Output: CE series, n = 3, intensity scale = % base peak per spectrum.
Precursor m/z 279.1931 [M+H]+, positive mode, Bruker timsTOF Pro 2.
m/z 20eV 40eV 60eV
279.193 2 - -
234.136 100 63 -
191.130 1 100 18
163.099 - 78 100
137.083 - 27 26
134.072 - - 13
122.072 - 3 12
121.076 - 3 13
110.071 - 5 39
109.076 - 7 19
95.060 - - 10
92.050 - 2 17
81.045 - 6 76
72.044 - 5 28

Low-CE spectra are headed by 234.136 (C11H16N5O+); high-CE spectra are headed by 163.099 (C8H11N4+).
1. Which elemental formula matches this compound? C13H22N6O
2. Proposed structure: Cc1nnc(N2CCCC(NC(=O)N(C)C)C2)nc1C
